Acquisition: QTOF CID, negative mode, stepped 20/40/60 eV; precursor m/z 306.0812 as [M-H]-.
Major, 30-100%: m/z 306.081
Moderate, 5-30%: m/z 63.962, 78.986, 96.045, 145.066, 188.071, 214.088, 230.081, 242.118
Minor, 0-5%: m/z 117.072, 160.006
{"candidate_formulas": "C15H17NO4S (+2.1 ppm), C9H20Cl2FN3O3 (+6.2 ppm), C12H21NO4S2 (-8.9 ppm); 47 CHNOPSFCl formulas within 10 ppm", "formula": "C15H17NO4S", "smiles": "c12ccc(C)cc1oc(C(=O)NC1CCS(=O)(=O)C1)c2C", "name": "N-(1,1-dioxo-1lambda6-thiolan-3-yl)-3,6-dimethyl-1-benzofuran-2-carboxamide"}
